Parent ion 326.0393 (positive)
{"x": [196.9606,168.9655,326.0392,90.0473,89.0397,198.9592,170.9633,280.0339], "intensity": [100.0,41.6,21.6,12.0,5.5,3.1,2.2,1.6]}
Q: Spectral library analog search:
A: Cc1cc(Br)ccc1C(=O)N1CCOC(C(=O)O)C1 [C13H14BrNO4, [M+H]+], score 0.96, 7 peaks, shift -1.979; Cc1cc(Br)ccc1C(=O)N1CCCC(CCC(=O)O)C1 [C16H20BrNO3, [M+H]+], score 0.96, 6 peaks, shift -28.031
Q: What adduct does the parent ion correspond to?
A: [M+H]+
Q: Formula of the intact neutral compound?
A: C14H16BrNO3
Q: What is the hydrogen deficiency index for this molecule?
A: 7
Q: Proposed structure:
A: Cc1cc(Br)ccc1C(=O)N1CCC(C)(C(=O)O)C1
Q: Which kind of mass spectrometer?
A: Bruker timsTOF Pro 2
Q: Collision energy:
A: 20/40/60 eV combined
Q: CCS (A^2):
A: 165.7
